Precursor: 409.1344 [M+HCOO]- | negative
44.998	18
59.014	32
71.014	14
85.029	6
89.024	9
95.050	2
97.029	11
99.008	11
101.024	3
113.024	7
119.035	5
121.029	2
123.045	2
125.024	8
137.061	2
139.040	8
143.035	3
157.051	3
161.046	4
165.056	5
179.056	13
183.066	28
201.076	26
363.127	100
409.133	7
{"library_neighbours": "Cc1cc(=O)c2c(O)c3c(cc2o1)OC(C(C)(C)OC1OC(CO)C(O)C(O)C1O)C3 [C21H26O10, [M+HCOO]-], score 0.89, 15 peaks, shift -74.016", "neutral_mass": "364.1369", "formula": "C15H24O10", "diagnostic_ions": "113.024 = hexuronic-acid or hexose ring fragment; 59.014 = acetate or sugar cross-ring ion", "class": "Terpene glycosides", "np_class": "Terpenoids / Monoterpenoids", "smiles": "CC1(O)CC(O)C2(O)C=COC(OC3OC(CO)C(O)C(O)C3O)C12", "name": "Harpagide", "reported_from": "Scrophularia ningpoensis, Harpagophytum procumbens and 72 more", "instrument": "Orbitrap ID-X", "collision_energy": "stepped or merged NCE 15/20/60"}
